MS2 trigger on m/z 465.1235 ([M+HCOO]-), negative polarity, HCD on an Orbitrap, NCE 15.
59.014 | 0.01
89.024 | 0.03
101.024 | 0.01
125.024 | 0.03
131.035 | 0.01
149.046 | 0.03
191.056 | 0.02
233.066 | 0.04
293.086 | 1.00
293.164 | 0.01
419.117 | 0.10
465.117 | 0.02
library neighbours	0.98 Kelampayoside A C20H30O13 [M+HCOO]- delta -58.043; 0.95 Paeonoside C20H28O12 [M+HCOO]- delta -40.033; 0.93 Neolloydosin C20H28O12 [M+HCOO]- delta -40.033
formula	C17H24O12
fragments	419.117 C17H23O12-; 293.086 C11H17O9-; 233.066 C9H13O7-; 125.024 C6H5O3-; 89.024 C3H5O3-
neutral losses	CH2O2 (formic acid from the adduct) to 419.117
smiles	Cc1occc(=O)c1OC1OC(COC2OCC(O)(CO)C2O)C(O)C(O)C1O
